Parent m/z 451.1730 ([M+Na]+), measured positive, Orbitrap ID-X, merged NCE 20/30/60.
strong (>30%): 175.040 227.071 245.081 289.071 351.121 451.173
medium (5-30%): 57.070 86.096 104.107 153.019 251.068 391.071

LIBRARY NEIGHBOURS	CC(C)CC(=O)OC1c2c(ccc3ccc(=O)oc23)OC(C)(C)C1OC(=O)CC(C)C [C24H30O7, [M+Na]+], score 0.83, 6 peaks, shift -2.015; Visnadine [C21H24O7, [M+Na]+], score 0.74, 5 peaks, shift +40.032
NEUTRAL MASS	428.1835
CANDIDATE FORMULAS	C19H25N8O2P (-0.1 ppm), C24H28O7 (+0.6 ppm), C17H30F6O3S (+4.2 ppm); 77 CHNOPSFCl formulas within 5 ppm
FORMULA	C24H28O7
CLASS	Coumarins and derivatives / Pyranocoumarins
GROUPS	ester, benzene ring
SMILES	O=C(CC(C)C)OC1C(OC(=O)C=C(C)C)c2c(ccc3ccc(=O)oc23)OC1(C)C
NAME	[8,8-dimethyl-10-(3-methylbut-2-enoyloxy)-2-oxo-9,10-dihydropyrano[2,3-f]chromen-9-yl] 3-methylbutanoate
REPORTED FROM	Glehnia littoralis
